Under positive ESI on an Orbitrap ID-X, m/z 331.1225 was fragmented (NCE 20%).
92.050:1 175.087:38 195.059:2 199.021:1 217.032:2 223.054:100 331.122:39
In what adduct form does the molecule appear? [M+H]+
What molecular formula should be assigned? C16H18N4O2S
Main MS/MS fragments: 223.054 C10H11N2O2S+; 175.087 C10H11N2O+
Give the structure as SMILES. c1cc(CNC(=O)CC2CSc3nc(CC)cc(=O)n32)ccn1
